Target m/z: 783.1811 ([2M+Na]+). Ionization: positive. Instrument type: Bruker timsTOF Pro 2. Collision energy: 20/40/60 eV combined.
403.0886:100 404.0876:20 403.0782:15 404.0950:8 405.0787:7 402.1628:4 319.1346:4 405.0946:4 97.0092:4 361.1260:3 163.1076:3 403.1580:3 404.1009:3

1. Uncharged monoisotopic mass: 380.0977
2. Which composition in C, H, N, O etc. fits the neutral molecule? C16H20N4O3S2
3. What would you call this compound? 4-[cyclohexyl(methyl)sulfamoyl]-N-(1,3,4-thiadiazol-2-yl)benzamide
4. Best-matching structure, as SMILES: C(=O)(Nc1nncs1)c1ccc(S(=O)(=O)N(C)C2CCCCC2)cc1
